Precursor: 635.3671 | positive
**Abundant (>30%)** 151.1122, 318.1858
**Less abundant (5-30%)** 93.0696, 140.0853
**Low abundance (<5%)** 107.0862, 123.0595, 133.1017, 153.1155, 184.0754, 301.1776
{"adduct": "[2M+H]+", "neutral_mass": "317.1791", "formula": "C19H24FNO2", "groups": "amide, alcohol, benzene ring, aryl fluoride", "smiles": "C12CC3CC(O)(C1)CC(C(=O)NCCc1cccc(F)c1)(C3)C2", "instrument": "Bruker timsTOF Pro 2", "collision_energy": "60 eV", "ccs": "249.9"}
